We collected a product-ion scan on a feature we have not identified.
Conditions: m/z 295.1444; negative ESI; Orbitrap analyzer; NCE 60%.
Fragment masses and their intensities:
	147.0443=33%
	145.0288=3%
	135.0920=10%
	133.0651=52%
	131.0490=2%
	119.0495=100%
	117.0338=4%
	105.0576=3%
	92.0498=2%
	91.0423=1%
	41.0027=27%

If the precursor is [M-H]-, then M = 295.1444 + 1.0073 = 296.1517 Da.
5 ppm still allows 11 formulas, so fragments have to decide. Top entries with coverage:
C8H18F2N8O2 -1.4 ppm, 55%
C11H17FN8O +2.5 ppm, 85%
C18H20N2O2 -2.7 ppm, 99%
C9H22FN6O2P -3.1 ppm, 20%
Fragment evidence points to C18H20N2O2; deviation -2.7 ppm, 10 rings plus double bonds.
Identify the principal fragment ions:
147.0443 C9H7O2-, loss of C9H12N2
135.0920 C8H11N2-, loss of C10H8O2
133.0651 C9H9O-, loss of C9H10N2O
119.0495 C8H7O-, loss of C10H12N2O
41.0027 C2HO-, loss of C16H18N2O
Compound: CNCc1cccc(NC(=O)C2COc3ccccc3C2)c1; Formula: C18H20N2O2
